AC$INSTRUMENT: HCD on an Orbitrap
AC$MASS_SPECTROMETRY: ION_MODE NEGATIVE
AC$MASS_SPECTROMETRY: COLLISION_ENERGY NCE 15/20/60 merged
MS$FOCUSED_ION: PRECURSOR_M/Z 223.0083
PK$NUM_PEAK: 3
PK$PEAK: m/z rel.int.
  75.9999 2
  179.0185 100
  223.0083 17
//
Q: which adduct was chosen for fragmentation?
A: [M-H]-
Q: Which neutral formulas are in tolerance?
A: C11H4N4S (-0.4 ppm), C12H10Cl2 (-1.7 ppm), C7H7ClF2N2O2 (-3.7 ppm), C8H2F2N4O2 (+4.4 ppm); 9 CHNOPSFCl formulas within 5 ppm
Q: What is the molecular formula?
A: C7H7ClF2N2O2
Q: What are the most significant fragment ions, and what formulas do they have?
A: 179.0185 C6H6ClF2N2-
Q: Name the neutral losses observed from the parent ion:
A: CO2 (carbon dioxide) to 179.0185
Q: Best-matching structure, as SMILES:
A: Cc1c(Cl)c(C(F)F)nn1CC(=O)O
